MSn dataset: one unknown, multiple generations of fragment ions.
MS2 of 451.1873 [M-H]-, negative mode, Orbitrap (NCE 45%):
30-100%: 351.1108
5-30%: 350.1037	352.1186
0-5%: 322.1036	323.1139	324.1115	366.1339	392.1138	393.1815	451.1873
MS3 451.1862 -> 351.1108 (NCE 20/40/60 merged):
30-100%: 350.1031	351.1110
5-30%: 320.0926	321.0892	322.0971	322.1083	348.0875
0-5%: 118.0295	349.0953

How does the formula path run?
C26H23N6O2- -(C5H10NO)-> C21H13N5O-
Question: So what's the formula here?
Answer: C26H24N6O2
Question: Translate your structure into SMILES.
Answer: CC(C)NC(=O)COc1cccc(-c2nc(Nc3ccc4[nH]ncc4c3)c3ccccc3n2)c1
